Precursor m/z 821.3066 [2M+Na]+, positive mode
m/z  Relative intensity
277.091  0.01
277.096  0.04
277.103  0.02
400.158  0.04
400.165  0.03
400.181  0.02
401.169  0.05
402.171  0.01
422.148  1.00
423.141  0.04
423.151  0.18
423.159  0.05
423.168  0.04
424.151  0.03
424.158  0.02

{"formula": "C24H21N3O3", "fragments": "422.148 C24H21N3NaO3+; 277.096 C17H13N2O2+", "rdbe": "16", "groups": "amide, methoxy, benzene ring, indole", "smiles": "c1(C(=O)Nc2ccccc2OC)ccc(NC(=O)Cc2c[nH]c3ccccc23)cc1", "instrument": "Bruker timsTOF Pro 2", "collision_energy": "40 eV", "ccs": "287.4"}
